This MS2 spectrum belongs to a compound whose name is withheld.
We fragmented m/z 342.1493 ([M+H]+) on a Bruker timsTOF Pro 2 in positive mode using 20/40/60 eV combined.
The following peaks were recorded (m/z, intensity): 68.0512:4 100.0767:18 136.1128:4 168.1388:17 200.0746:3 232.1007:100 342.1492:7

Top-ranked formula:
C15H23N3O4S
Annotated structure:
COC1CC(c2nc(C3CC3)no2)N(S(=O)(=O)CCC2CC2)C1
Proposed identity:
3-cyclopropyl-5-[(2R,4S)-1-(2-cyclopropylethanesulfonyl)-4-methoxypyrrolidin-2-yl]-1,2,4-oxadiazole
